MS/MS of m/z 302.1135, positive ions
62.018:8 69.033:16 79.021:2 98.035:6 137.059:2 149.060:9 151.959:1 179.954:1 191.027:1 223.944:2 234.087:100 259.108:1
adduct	[M+H]+
formula	C15H15N3O4
smiles	O=C(Nc1nnc(Cc2ccc3c(c2)OCCO3)o1)C1CC1
instrument	Orbitrap ID-X
collision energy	NCE 30
